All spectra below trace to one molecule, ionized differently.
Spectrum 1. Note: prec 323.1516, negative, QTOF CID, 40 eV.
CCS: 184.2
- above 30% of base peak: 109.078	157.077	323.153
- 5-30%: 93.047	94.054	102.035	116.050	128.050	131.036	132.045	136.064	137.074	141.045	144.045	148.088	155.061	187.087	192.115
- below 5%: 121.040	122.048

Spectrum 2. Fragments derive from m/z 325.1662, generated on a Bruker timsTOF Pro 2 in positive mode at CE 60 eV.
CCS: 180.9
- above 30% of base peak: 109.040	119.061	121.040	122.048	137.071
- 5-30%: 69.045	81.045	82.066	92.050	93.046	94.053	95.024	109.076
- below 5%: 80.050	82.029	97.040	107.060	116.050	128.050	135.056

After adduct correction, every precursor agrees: 324.1589 from 323.1516 as [M-H]-, 324.1589 from 325.1662 as [M+H]+.
formula	C18H20N4O2
fragments	from the [M-H]- precursor, 187.087 C11H11N2O-, 157.077 C10H9N2-, 144.045 C9H6NO-, 109.078 C6H9N2-, 102.035 C7H4N-
name	3-{4-[5-(propan-2-yl)-1H-pyrazole-4-carbonyl]morpholin-2-yl}benzonitrile
smiles	CC(C)c1[nH]ncc1C(=O)N1CCOC(c2cccc(C#N)c2)C1
